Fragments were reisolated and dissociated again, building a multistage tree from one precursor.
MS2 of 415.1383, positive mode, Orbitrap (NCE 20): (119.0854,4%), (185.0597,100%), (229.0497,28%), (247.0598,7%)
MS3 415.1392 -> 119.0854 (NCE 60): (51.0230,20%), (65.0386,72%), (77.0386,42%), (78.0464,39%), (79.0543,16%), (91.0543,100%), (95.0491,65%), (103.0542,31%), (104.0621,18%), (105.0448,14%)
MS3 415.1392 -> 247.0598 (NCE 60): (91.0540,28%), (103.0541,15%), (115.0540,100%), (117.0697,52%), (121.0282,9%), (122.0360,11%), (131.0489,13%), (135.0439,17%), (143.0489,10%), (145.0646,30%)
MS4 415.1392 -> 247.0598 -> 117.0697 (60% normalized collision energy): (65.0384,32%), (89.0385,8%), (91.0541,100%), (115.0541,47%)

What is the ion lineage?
C22H23O8+ -(C9H12O3)-> C13H11O5+
Q: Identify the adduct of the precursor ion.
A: [M+H]+
Q: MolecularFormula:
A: C22H22O8
Q: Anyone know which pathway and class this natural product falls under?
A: Shikimates and Phenylpropanoids; Lignans
Q: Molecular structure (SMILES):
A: c12cc3c(cc1OCO2)C(c1cc(OC)c(OC)c(OC)c1)C1C(=O)OCC1C3O
Q: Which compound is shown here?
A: (-)-epipodophyllotoxin
Q: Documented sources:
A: Sinopodophyllum hexandrum, Podophyllum peltatum, Dysosma pleiantha, among others
